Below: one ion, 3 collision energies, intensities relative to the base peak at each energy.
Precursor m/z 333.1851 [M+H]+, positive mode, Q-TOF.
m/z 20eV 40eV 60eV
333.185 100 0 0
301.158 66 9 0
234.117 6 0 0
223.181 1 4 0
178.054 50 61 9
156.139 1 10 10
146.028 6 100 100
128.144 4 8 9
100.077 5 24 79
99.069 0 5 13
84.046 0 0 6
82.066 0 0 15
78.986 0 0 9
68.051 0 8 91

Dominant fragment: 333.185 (C15H29N2O4S+) at low energy, 146.028 (C5H8NO2S+) at high energy.
- Major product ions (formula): 301.158 C14H25N2O3S+; 178.054 C6H12NO3S+; 156.139 C9H18NO+; 146.028 C5H8NO2S+; 100.077 C5H10NO+; 99.069 C5H9NO+; 82.066 C5H8N+; 68.051 C4H6N+
- what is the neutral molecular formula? C15H28N2O4S
- SMILES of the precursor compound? CCCC1CCCCN1C(=O)C1CC(OC)CN1S(C)(=O)=O
